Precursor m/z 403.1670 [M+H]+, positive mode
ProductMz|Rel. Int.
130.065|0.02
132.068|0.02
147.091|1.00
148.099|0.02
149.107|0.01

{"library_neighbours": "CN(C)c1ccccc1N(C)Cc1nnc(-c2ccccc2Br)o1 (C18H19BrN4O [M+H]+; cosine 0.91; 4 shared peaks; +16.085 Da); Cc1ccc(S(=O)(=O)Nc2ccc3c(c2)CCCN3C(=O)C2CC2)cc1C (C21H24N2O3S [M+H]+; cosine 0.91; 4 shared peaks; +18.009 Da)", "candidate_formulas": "C12H26N4O11 (-0.2 ppm), C22H27FN2S2 (-0.6 ppm), C21H26N2O4S (-4.0 ppm); 64 CHNOPSFCl formulas within 5 ppm", "formula": "C21H26N2O4S", "rdbe": "10", "groups": "amide; methoxy; aniline nitrogen; sulfonamide; benzene ring", "smiles": "COc1ccc(S(=O)(=O)Nc2ccc3c(c2)CCCN3C(=O)C(C)C)cc1C", "instrument": "Orbitrap ID-X", "collision_energy": "NCE 60%"}
